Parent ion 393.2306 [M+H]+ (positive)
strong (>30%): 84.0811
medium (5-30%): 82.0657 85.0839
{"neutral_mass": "392.2224", "formula": "C20H29FN4O3", "fragments": "84.0811 C5H10N+, 82.0657 C5H8N+", "name": "N-[2-(3-fluoro-4-methoxyphenyl)ethyl]-4-(1-methylpyrrolidine-2-carbonyl)piperazine-1-carboxamide", "smiles": "COc1ccc(CCNC(=O)N2CCN(C(=O)C3CCCN3C)CC2)cc1F", "instrument": "Bruker timsTOF Pro 2", "collision_energy": "60 eV", "ccs": "181.8"}
